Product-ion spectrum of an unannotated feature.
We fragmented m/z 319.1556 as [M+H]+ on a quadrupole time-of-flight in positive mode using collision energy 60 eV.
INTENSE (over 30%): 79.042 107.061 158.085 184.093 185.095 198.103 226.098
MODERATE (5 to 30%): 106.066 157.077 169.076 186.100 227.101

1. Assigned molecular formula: C19H18N4O
2. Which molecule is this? 3-(pyridin-3-yl)-N-{4-[(pyridin-4-yl)amino]phenyl}propanamide
3. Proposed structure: O=C(CCc1cccnc1)Nc1ccc(Nc2ccncc2)cc1
